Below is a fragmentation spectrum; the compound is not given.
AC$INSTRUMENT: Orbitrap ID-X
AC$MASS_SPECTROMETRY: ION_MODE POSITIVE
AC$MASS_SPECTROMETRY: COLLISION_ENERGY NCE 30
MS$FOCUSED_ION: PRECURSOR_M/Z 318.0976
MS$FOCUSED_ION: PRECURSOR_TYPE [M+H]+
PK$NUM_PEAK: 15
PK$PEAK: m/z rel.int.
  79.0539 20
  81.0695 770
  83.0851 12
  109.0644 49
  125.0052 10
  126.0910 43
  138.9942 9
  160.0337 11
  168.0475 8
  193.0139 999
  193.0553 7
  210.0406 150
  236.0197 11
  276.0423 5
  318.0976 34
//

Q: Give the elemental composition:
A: C17H19NOS2
Q: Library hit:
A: N-(2-{[2,2'-bithiophene]-5-yl}ethyl)cyclohex-3-ene-1-carboxamide
Q: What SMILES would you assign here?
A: O=C(NCCc1ccc(-c2cccs2)s1)C1CC=CCC1
